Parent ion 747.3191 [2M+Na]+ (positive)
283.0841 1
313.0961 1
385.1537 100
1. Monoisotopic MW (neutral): 362.1642
2. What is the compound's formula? C19H23FN2O4
3. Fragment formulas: 385.1537 C19H23FN2NaO4+
4. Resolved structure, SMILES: CCOC1CC(NC(=O)CCc2ncc(-c3ccccc3F)o2)C1OC
5. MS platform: Bruker timsTOF Pro 2
6. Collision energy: 60 eV
7. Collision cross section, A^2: 278.6
